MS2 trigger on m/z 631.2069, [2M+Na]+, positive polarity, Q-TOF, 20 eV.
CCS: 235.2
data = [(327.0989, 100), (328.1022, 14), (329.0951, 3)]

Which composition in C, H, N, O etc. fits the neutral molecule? C15H17ClN4O. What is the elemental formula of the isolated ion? C30H34Cl2N8NaO2+.
